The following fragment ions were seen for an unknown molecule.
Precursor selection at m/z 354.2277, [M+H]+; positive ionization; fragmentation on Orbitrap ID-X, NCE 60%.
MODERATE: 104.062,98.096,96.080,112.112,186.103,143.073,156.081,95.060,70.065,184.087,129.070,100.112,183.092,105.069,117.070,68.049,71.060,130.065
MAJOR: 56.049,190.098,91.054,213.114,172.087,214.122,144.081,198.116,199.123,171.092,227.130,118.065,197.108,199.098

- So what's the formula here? C20H27N5O
- Please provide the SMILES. CC1CCCCN1C(=O)CN1CCn2c(Cc3ccccc3)nnc2C1
